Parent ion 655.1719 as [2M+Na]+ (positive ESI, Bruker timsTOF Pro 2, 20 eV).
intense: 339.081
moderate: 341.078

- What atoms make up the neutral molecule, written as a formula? C13H20N2O3S2
- Peak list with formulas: 339.081 C13H20N2NaO3S2+
